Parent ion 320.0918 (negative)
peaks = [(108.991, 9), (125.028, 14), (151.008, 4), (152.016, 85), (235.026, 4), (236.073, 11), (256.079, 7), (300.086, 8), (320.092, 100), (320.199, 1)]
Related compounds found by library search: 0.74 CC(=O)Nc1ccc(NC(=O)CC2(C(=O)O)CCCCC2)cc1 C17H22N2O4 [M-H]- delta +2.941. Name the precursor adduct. [M-H]-. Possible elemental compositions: C14H15F4NO3 (+0.8 ppm), C11H20Cl2F3N3 (+1.4 ppm), C13H24NO2PS2 (+1.5 ppm), C12H20FN3O2S2 (+3.0 ppm), C12H20NO7P (+4.2 ppm); 61 CHNOPSFCl formulas within 10 ppm. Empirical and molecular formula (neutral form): C14H15F4NO3. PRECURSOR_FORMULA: C14H14F4NO3-. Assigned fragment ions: 300.086 C14H13F3NO3-, 236.073 C12H11FNO3-, 152.016 C7H3FNO2-, 125.028 C6H4FNO-, 108.991 C3F3O-. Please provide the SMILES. O=C(CC(F)(F)F)Nc1cc(F)ccc1OCC1CCCO1. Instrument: Bruker timsTOF Pro 2. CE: 20/40/60 eV combined. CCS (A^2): 165.5.
